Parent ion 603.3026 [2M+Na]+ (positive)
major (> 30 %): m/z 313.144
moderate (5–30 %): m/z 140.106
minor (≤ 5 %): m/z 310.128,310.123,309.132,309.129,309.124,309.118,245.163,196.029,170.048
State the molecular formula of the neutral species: C12H20F2N4O2
Peak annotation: 313.144 C12H20F2N4NaO2+
2D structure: CC(C)(C)C(CO)NC(=O)Nc1ccn(CC(F)F)n1
Give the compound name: 1-[1-(2,2-difluoroethyl)-1H-pyrazol-3-yl]-3-[(2S)-1-hydroxy-3,3-dimethylbutan-2-yl]urea
Which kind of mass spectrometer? Bruker timsTOF Pro 2
Which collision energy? 40 eV
Collision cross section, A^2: 246.4
